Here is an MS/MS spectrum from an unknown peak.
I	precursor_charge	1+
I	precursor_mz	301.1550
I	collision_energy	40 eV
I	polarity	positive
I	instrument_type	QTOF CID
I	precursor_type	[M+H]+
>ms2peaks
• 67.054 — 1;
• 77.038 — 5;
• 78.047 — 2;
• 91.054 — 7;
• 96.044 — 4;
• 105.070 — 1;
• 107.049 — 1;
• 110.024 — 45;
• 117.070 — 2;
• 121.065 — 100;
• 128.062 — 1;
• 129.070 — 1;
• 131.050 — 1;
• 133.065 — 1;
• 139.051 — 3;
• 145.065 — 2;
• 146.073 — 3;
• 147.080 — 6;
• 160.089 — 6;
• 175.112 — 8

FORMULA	C17H20N2O3
SMILES	COc1ccc(CC2CCCN2C(=O)c2cc(C)on2)cc1
